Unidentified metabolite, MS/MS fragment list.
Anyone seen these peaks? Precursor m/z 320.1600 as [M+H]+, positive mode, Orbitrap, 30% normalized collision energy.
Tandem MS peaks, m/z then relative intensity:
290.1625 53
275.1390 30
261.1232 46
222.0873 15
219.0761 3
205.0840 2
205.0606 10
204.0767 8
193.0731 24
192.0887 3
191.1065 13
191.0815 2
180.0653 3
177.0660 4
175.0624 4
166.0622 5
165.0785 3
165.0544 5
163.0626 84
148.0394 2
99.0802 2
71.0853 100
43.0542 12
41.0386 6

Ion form [M+H]+; neutral M computed as 320.1600 - 1.0073 = 319.1527.
5 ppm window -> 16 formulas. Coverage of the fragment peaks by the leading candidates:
C16H21N3O4 -1.5 ppm, 100%
C9H18FN9O3 +3.3 ppm, 80%
C9H21N9O2S -3.7 ppm, 84%
The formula C16H21N3O4 best accounts for the observed fragments, at -1.5 ppm and RDBE 8.
Main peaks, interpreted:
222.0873 C10H12N3O3+, loss of C6H10O
205.0606 C10H9N2O3+, loss of C6H13NO
204.0767 C10H10N3O2+, loss of C6H12O2
177.0660 C9H9N2O2+, loss of C7H13NO2
71.0853 C5H11+, loss of C11H11N3O4
43.0542 C3H7+, loss of C13H15N3O4
41.0386 C3H5+, loss of C13H17N3O4
Annotation: COc1ccc(-c2nonc2NC(=O)C(CC)CC)cc1OC, C16H21N3O4
